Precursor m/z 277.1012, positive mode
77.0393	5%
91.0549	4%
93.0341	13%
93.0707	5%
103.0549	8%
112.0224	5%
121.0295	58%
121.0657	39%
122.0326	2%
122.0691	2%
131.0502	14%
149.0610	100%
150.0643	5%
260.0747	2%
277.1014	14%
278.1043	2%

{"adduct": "[M+H]+", "neutral_mass": "276.0932", "formula": "C14H16N2O2S", "diagnostic_ions": "77.0393 = phenyl", "smiles": "CCOc1ccccc1C(=O)NCc1csc(C)n1", "instrument": "Bruker timsTOF Pro 2", "collision_energy": "stepped 20/40/60 eV", "ccs": "162.7"}
